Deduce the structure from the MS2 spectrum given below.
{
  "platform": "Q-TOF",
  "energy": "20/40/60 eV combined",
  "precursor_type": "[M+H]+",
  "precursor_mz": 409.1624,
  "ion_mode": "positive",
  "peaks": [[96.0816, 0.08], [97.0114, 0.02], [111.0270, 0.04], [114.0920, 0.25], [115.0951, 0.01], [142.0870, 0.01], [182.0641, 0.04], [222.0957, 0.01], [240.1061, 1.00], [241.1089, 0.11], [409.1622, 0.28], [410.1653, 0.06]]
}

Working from [M+H]+: M = 409.1624 - 1.0073 = 408.1551 Da.
Accurate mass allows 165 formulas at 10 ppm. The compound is C20H28N2O3S2 (+2.4 ppm, 8 rings plus double bonds).
Fragments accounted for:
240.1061 C12H18NO2S+, loss of C8H11NOS
182.0641 C9H12NOS+, loss of C11H17NO2S
114.0920 C6H12NO+, loss of C14H17NO2S2
111.0270 C6H7S+, loss of C14H22N2O3S
96.0816 C6H10N+, loss of C14H19NO3S2
Fragments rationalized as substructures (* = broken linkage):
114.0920 *CCN1CCOC(*)C1
Annotation: OC(CCN1CCOC(c2ccsc2)C1)CN1CCOC(c2ccsc2)C1, C20H28N2O3S2
